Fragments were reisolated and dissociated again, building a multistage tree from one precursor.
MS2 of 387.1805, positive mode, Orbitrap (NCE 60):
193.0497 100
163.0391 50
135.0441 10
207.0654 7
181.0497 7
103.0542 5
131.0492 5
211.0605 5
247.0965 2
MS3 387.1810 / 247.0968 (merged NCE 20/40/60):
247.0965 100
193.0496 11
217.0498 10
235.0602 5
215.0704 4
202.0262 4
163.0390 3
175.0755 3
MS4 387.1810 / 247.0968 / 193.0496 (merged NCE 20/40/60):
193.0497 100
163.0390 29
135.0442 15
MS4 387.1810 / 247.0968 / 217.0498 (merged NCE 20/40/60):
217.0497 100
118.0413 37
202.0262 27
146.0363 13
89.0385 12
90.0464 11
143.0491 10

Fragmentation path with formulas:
C22H27O6+, minus C8H12O2 gives C14H15O4+, minus C4H6 gives C10H9O4+
C22H27O6+, minus C8H12O2 gives C14H15O4+, minus C2H6 gives C12H9O4+
Question: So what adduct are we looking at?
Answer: [M+H]+
Question: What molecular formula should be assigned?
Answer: C22H26O6
Question: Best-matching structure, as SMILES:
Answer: COc1cc(OC)c2c(c1CC(O)C(C)(C)O)OC(c1ccccc1)CC2=O
